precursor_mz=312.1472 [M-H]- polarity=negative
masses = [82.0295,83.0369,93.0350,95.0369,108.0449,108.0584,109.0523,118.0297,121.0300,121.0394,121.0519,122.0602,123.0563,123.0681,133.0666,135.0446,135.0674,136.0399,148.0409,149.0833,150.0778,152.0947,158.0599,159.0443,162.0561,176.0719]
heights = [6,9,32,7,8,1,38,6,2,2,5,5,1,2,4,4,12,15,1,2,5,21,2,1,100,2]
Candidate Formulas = C8H21ClFN9O (+1.0 ppm), C16H19N5O2 (+1.9 ppm), C10H21F2N5O4 (-5.4 ppm), C8H24ClN9S (-6.1 ppm), C9H24N5O5P (+9.5 ppm); 28 CHNOPSFCl formulas within 10 ppm
Formula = C16H19N5O2
Smiles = C=CCOc1ccccc1C(=O)N1CCN(c2nc[nH]n2)CC1
Instrument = Bruker timsTOF Pro 2
Collision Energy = 40 eV
Ccs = 179.6
